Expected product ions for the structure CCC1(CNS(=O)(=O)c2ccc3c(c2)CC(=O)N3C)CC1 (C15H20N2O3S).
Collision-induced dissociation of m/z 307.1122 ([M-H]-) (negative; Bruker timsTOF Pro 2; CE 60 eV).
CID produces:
130.0294, 14 "C8H4NO-" / 131.0372, 10 "C8H5NO-"
144.0448, 8 "C9H6NO-" / 145.0518, 100 "C9H7NO-"
146.0242, 4
